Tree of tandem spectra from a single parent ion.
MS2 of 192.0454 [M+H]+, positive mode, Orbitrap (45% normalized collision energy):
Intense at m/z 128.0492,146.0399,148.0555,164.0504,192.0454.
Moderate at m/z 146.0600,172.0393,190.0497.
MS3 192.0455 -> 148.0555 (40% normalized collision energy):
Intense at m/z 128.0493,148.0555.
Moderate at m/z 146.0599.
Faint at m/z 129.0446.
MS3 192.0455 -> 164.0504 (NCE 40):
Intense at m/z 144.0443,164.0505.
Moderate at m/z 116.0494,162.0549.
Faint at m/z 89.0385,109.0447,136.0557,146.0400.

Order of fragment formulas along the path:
C10H7FNO2+ -(CO2)-> C9H7FN+
C10H7FNO2+ -(CO)-> C9H7FNO+
1. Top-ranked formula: C10H6FNO2
2. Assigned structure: O=C(O)c1cnc2c(F)cccc2c1
